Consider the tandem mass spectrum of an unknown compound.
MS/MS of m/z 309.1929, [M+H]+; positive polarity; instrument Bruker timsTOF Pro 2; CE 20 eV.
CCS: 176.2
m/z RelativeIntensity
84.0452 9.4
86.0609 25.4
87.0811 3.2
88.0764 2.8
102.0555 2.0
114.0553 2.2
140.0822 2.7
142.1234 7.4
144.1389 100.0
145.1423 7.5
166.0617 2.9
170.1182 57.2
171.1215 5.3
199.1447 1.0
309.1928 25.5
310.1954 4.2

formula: C15H24N4O3
smiles: CC(C)C1CN(C(=O)NCc2noc(C3CC3)n2)CCCO1
